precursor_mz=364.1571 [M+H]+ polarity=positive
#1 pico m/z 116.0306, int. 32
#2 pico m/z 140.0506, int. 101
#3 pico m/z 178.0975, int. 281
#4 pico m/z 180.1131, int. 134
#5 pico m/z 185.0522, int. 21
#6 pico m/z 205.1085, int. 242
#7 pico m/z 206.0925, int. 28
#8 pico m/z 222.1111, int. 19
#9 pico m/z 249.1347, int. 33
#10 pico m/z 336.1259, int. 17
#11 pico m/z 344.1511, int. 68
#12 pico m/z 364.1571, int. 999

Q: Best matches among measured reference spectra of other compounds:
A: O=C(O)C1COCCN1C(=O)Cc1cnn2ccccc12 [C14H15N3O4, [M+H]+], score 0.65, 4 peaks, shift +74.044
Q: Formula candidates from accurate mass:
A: C17H27F2NOS2 (-1.1 ppm), C20H26FNS2 (+2.1 ppm), C17H19F2N5O2 (-2.4 ppm), C15H18F5N5 (+4.4 ppm); 37 CHNOPSFCl formulas within 5 ppm
Q: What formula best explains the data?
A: C17H19F2N5O2
Q: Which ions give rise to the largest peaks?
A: 344.1511 C17H19FN5O2+; 249.1347 C12H17N4O2+; 205.1085 C10H13N4O+; 180.1131 C9H14N3O+; 178.0975 C9H12N3O+; 116.0306 C5H4F2N+
Q: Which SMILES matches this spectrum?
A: O=C(NC(C)c1c(F)cncc1F)N1CCc2nn(CC)c(=O)cc2C1
Q: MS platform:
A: Orbitrap ID-X
Q: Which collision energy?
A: 20% (normalized)
